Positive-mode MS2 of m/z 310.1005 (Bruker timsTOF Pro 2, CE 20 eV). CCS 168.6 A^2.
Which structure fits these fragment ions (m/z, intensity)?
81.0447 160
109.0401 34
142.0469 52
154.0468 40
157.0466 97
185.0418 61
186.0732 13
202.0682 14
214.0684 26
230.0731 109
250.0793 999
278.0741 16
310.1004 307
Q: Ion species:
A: [M+H]+
Q: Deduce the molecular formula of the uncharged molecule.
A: C14H13F2N3O3
Q: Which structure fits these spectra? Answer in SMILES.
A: Fc1ccc(F)cc1C(NC(=O)Cn1cccn1)C(=O)OC
